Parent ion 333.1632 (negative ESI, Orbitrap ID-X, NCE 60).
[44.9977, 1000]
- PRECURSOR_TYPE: [M+HCOO]-
- Top-ranked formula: C14H22F2N2O2
- What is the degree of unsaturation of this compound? 4
- Structure, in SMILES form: C1CC(F)(F)CCC1NC(=O)NC1CC12CCOCC2
